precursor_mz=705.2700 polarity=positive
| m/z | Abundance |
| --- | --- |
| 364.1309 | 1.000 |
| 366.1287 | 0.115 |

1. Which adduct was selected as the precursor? [2M+Na]+
2. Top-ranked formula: C15H23N3O4S
3. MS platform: Bruker timsTOF Pro 2
4. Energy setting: stepped 20/40/60 eV
5. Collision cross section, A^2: 260.1
